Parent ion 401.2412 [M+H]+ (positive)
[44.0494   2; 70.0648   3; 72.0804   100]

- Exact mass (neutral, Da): 400.2335
- Neutral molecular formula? C19H28N8O2
- Mass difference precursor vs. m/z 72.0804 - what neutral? C15H19N7O2
- Please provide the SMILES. CCCCNc1nc(N)c2[nH]c(=O)n(Cc3ccc(OCCN(C)C)nc3)c2n1
- Which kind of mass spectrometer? Orbitrap ID-X
- Energy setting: NCE 15/20/60 merged
